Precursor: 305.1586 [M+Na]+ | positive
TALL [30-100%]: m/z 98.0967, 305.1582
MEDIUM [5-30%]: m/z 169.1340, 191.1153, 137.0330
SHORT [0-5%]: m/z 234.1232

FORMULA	C13H22N4O3
FRAGMENTS	191.1153 C9H16N2NaO+; 169.1340 C9H17N2O+; 137.0330 C4H6N2NaO2+; 98.0967 C6H12N+
SMILES	CCNC(=O)N1CCCCCC1c1noc(COC)n1
INSTRUMENT	Bruker timsTOF Pro 2
COLLISION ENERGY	20 eV
CCS	170.9
